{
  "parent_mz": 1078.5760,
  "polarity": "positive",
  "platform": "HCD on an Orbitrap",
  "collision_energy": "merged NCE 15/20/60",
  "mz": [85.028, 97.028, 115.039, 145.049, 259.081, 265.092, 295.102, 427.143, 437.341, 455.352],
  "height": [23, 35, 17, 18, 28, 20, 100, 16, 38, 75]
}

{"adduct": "[M+NH4]+", "formula": "C52H84O22", "np_class": "Terpenoids; Triterpenoids", "groups": "aldehyde, alcohol, glycoside", "name": "Ardisiacrispin A", "smiles": "CC1(C=O)CCC23COC4(CCC5C6(C)CCC(OC7OCC(OC8OC(CO)C(O)C(O)C8OC8OCC(O)C(O)C8O)C(O)C7OC7OC(CO)C(O)C(O)C7O)C(C)(C)C6CCC5(C)C4(C)CC2O)C3C1"}
